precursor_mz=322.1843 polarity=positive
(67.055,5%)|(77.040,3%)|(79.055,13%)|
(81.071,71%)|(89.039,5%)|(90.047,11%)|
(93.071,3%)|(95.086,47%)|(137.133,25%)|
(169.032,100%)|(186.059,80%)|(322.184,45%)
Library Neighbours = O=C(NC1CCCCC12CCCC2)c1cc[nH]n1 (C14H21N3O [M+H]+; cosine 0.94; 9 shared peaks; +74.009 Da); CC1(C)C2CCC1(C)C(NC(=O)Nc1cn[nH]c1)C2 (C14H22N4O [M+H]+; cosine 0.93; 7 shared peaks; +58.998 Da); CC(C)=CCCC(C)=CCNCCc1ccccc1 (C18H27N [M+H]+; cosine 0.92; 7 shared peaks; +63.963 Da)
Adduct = [M+H]+
Neutral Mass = 321.1763
Formula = C18H27NO2S
Fragments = 186.059 C8H12NO2S+, 169.032 C8H9O2S+, 137.133 C10H17+, 95.086 C7H11+, 90.047 C7H6+, 89.039 C7H5+, 81.071 C6H9+, 79.055 C6H7+
Rdbe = 6
Smiles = CS(=O)(=O)c1cccc(CNC2CCCC23CCCCC3)c1
Name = N-[(3-methanesulfonylphenyl)methyl]spiro[4.5]decan-1-amine
Instrument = Bruker timsTOF Pro 2
Collision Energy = stepped 20/40/60 eV
Ccs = 180.8
